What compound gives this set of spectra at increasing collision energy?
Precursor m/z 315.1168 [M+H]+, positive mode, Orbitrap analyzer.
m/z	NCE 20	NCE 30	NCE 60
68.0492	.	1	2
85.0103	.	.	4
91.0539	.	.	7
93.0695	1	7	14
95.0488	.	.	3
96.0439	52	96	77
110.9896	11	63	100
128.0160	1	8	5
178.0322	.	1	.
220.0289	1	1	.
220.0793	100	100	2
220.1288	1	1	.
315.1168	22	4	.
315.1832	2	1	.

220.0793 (C12H14NOS+) dominates at low energy and 110.9896 (C5H3OS+) at high energy.
Annotated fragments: 220.0793 C12H14NOS+, 110.9896 C5H3OS+, 96.0439 C5H6NO+, 93.0695 C7H9+
Which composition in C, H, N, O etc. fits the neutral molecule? C17H18N2O2S
Propose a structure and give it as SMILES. O=C(c1ccsc1)N1C2CCC1CC(Oc1cccnc1)C2
